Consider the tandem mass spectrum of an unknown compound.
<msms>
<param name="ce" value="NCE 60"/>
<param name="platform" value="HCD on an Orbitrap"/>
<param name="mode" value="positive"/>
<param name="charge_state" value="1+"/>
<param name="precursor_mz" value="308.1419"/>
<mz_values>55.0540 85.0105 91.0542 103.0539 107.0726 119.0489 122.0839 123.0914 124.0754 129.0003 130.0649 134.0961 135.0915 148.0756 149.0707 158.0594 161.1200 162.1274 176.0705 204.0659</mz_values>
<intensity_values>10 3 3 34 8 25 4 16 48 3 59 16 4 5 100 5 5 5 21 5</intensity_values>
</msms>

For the [M+H]+ case the neutral comes to 308.1419 - 1.0073 = 307.1346 Da.
At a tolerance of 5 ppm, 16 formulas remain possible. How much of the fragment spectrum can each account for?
C8H18FN9OS +2.3 ppm, 99%
C15H21N3O2S -2.7 ppm, 99%
C16H22NO3P +2.9 ppm, 66%
C15H18FN3O3 +4.6 ppm, 98%
Fragment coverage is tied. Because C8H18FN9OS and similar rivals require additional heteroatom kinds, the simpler C15H21N3O2S is chosen (-2.7 ppm; RDBE 7).
Main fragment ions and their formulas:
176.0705 C10H10NO2+, loss of C5H12N2S
149.0707 C8H9N2O+, loss of C7H13NOS
124.0754 C7H10NO+, loss of C8H12N2OS
123.0914 C7H11N2+, loss of C8H11NO2S
55.0540 C4H7+, loss of C11H15N3O2S
Formula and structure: C15H21N3O2S; Cc1nc(-c2c[nH]c(C(=O)NC(C)(C)C(C)(C)O)c2)cs1
